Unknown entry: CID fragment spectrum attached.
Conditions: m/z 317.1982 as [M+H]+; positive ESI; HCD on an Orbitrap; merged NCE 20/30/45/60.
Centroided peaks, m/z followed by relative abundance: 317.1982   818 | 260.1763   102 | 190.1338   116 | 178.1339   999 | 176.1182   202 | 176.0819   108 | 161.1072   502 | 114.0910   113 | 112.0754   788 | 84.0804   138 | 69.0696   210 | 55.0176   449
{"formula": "C17H24N4O2", "smiles": "Cc1ccnc(C2CCN(C(=O)C3(C)CCC(=O)NC3)CC2)n1"}
